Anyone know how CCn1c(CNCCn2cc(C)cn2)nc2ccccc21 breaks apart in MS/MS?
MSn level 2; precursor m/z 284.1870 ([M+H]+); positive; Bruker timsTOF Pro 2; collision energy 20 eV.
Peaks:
mz:
138.1028; 147.0920; 159.0921; 202.1339; 284.1873
Rel. Int.:
155; 306; 999; 79; 724
